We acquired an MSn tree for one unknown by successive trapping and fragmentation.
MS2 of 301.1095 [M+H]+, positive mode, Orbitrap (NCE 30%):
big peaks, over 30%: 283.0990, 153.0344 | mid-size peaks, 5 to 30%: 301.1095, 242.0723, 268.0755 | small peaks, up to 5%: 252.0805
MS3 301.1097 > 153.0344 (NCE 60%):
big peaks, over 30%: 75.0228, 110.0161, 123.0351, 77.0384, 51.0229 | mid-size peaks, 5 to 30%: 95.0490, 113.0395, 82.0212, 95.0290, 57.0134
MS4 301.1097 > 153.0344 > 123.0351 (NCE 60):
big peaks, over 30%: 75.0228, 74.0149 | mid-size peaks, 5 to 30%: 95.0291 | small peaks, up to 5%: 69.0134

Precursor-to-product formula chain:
C15H14FN4O2+ -(C7H8N4)-> C8H6FO2+
Q: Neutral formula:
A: C15H13FN4O2
Q: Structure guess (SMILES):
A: COc1ccc(C(=O)Nc2cccn3c(C)nnc23)cc1F
Q: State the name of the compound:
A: 3-FLUORO-4-METHOXY-N-{3-METHYL-[1,2,4]TRIAZOLO[4,3-A]PYRIDIN-8-YL}BENZAMIDE
